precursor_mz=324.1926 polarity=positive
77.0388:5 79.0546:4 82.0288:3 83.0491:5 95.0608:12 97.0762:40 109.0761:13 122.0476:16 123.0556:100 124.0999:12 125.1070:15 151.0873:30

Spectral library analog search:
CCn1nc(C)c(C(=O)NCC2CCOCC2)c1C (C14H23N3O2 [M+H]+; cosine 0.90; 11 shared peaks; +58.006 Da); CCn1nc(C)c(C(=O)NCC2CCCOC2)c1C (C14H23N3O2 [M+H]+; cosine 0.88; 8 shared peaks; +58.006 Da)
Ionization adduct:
[M+H]+
What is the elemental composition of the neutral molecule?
C16H25N3O4
Major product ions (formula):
151.0873 C8H11N2O+; 123.0556 C6H7N2O+; 97.0762 C5H9N2+
SMILES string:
CCn1nc(C)c(C(=O)NCC(C(=O)O)C2CCOCC2)c1C
MS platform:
Bruker timsTOF Pro 2
Energy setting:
60 eV
CCS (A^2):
182.6
